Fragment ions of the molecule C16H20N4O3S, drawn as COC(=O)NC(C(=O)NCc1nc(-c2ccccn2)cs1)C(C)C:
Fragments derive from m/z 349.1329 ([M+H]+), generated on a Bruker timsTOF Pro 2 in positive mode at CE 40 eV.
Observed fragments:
[175.033,100] <C9H7N2S+>,
[130.087,31] <C6H12NO2+>,
[98.060,24] <C5H8NO+>,
[135.014,21],
[192.060,9] <C9H10N3S+>,
[87.081,7] <C5H11O+>,
[177.029,6],
[86.097,5] <C5H12N+>,
[70.065,2] <C4H8N+>,
[71.073,2] <C4H9N+>,
[88.039,2] <C3H6NO2+>
